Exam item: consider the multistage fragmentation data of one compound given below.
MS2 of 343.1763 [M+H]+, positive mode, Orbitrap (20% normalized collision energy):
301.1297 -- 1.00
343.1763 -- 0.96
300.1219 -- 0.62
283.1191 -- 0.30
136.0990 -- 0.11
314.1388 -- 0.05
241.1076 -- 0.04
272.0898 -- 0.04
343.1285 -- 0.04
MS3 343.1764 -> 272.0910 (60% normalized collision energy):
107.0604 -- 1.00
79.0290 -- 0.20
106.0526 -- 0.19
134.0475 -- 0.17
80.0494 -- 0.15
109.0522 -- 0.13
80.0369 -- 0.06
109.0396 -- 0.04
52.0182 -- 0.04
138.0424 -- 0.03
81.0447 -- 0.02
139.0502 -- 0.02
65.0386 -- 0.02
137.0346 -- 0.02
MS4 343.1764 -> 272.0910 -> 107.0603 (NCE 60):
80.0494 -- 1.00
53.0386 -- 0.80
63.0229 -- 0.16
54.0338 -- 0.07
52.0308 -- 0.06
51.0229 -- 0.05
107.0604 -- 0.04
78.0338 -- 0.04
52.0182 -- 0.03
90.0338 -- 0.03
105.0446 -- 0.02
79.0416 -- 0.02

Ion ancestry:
C18H23N4O3+ -(C5H11)-> C13H12N4O3+
What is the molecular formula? C18H22N4O3. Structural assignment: CCN(c1ccc(NC(=O)c2cnc(C(=O)OC)cn2)cc1)C(C)C.
